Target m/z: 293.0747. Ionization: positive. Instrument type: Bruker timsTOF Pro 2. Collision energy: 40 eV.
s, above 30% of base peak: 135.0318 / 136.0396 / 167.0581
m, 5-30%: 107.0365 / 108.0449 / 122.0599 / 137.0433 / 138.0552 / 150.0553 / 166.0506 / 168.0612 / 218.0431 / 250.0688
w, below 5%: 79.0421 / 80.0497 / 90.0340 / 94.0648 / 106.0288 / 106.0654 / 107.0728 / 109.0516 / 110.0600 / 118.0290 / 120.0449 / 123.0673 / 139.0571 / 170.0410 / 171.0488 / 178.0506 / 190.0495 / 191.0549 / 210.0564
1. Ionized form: [M+H]+
2. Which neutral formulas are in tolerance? C11H11F3N2O4 (+1.1 ppm), C8H12F4N2O5 (-2.8 ppm), C9H16F4N2S2 (-5.8 ppm), C11H17ClN2O3S (+8.8 ppm); 55 CHNOPSFCl formulas within 10 ppm
3. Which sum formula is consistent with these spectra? C11H11F3N2O4
4. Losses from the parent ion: CHNO (isocyanic acid) to 250.0688
5. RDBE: 6
6. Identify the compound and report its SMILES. COC(=O)c1ccc(NC(N)=O)c(OCC(F)(F)F)c1
